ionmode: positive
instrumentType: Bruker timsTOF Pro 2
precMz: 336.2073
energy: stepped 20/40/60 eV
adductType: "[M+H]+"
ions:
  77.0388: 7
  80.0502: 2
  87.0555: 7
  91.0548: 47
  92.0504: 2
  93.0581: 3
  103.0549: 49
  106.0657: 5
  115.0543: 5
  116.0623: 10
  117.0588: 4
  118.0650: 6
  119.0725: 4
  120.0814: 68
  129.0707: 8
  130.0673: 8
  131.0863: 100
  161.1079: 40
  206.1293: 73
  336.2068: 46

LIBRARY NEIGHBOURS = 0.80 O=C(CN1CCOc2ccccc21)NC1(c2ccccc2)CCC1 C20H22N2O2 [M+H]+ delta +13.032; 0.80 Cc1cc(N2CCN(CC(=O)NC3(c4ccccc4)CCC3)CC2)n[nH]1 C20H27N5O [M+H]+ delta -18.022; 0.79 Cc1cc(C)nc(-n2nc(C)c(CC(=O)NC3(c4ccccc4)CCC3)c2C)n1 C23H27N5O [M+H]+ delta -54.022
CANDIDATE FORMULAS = C13H27ClFN7 (-0.1 ppm), C21H25N3O (+0.8 ppm), C17H31ClFNO2 (-8.1 ppm); 20 CHNOPSFCl formulas within 10 ppm
FORMULA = C21H25N3O
FRAGMENTS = 206.1293 C11H16N3O+; 131.0863 C10H11+; 120.0814 C8H10N+; 103.0549 C8H7+; 91.0548 C7H7+
RDBE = 11
GROUPS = amide, tertiary amine, benzene ring, pyridine, pyrrolidine
SMILES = c1cc(C2CCN(CC(=O)NC3(c4ccccc4)CCC3)C2)ccn1
